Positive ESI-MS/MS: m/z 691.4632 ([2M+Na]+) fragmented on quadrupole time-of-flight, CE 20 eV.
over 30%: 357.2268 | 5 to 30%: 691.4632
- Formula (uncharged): C18H30N4O2
- Ion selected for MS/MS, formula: C36H60N8NaO4+
- Identify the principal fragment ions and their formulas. 357.2268 C18H30N4NaO2+
